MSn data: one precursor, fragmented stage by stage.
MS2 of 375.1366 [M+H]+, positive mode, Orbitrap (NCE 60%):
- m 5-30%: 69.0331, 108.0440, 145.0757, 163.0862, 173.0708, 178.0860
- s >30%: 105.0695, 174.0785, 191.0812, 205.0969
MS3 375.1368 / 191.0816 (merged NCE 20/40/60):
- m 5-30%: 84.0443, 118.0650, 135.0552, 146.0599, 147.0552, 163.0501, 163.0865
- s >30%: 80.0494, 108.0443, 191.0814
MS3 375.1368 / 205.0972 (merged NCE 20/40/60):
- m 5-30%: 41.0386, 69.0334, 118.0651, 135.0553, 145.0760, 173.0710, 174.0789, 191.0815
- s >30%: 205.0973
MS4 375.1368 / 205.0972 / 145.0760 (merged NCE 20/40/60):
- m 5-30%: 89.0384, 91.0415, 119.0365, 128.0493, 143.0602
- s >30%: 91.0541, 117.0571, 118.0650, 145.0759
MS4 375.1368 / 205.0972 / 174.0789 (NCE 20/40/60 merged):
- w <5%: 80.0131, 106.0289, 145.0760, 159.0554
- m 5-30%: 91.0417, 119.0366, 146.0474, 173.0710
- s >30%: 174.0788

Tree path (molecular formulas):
C19H23N2O4S+, minus C9H12O2S gives C10H11N2O2+
C19H23N2O4S+, minus C8H10O2S gives C11H13N2O2+, minus C2H4O2 gives C9H9N2+
C19H23N2O4S+, minus C8H10O2S gives C11H13N2O2+, minus CH3O gives C10H10N2O+
{"formula": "C19H22N2O4S", "smiles": "COc1ccc(NS(=O)(=O)CCc2ccccc2)cc1N1CCCC1=O"}
